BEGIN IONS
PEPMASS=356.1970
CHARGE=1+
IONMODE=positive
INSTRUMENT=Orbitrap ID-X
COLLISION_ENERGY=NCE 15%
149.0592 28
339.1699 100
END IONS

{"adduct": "[M+NH4]+", "neutral_mass": "338.1630", "candidate_formulas": "C20H22N2O3 (+0.4 ppm), C12H24ClFN6O2 (-0.5 ppm), C13H22N8OS (-1.6 ppm), C14H28Cl2N4O (-2.5 ppm), C17H29ClF2S (-4.4 ppm); 22 CHNOPSFCl formulas within 5 ppm", "formula": "C20H22N2O3", "neutral_losses": "H3N (ammonia from the adduct) to 339.1699", "smiles": "CCOc1ccccc1C(=O)Nc1ccc(C)c(N2CCCC2=O)c1"}
